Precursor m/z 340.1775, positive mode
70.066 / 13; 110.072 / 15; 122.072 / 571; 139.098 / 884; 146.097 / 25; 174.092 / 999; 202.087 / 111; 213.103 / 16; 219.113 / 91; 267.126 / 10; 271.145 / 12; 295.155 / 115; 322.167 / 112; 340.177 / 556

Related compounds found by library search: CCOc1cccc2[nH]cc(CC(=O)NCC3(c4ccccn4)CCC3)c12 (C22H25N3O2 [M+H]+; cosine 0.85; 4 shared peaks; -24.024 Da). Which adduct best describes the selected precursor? [M+H]+. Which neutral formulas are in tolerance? C18H21N5O2 (+2.1 ppm), C16H26N3O3P (-2.8 ppm), C10H25N7O4S (+4.0 ppm), C15H27F2NO3S (+6.6 ppm), C15H25N5O2S (-7.9 ppm); 33 CHNOPSFCl formulas within 10 ppm. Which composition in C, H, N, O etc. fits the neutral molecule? C18H21N5O2. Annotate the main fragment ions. 322.167 C18H20N5O+, 219.113 C12H15N2O2+, 202.087 C12H12NO2+, 174.092 C11H12NO+, 139.098 C6H11N4+, 122.072 C6H8N3+. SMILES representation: CCOc1cccc2[nH]cc(CC(=O)NC3(c4nnc[nH]4)CCC3)c12. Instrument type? Bruker timsTOF Pro 2. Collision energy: 20 eV. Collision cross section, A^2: 177.2.
